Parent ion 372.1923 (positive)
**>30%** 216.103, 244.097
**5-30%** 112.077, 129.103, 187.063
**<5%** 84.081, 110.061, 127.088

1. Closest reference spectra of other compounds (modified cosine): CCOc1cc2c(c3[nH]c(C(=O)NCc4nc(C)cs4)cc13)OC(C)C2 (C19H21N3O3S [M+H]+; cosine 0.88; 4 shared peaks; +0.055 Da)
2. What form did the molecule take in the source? [M+H]+
3. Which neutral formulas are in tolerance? C20H25N3O4 (+1.4 ppm), C17H32ClF2NOS (-3.0 ppm), C13H30N3O7P (+7.8 ppm); 61 CHNOPSFCl formulas within 10 ppm
4. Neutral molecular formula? C20H25N3O4
5. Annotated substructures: amide, benzene ring, indole, piperidine
6. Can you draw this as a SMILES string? CCOc1cc2c(c3[nH]c(C(=O)N4CCC(C(N)=O)CC4)cc13)OC(C)C2
7. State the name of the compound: 1-{5-ethoxy-2-methyl-2H,3H,8H-furo[3,2-g]indole-7-carbonyl}piperidine-4-carboxamide
8. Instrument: Bruker timsTOF Pro 2
9. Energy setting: 40 eV
10. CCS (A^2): 196.0
